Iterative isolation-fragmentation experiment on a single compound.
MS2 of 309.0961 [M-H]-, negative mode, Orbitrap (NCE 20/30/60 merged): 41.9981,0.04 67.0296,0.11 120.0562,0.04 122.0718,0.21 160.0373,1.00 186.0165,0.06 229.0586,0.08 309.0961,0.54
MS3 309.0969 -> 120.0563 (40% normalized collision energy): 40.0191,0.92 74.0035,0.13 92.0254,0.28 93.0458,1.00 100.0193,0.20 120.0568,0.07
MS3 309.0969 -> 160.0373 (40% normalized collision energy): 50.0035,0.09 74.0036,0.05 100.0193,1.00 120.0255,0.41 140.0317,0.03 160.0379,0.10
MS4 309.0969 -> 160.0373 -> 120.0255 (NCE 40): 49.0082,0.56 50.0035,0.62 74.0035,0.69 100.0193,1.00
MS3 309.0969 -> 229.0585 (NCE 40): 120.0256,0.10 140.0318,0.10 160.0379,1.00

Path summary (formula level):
C14H12F3N4O- -(C8H6F3NO)-> C6H6N3-
C14H12F3N4O- -(C7H7N3O)-> C7H5F3N- -(F2H2)-> C7H3FN-
- From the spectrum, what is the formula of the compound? C14H13F3N4O
- Output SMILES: O=C(Nc1ccccc1C(F)(F)F)N1CCn2cncc2C1
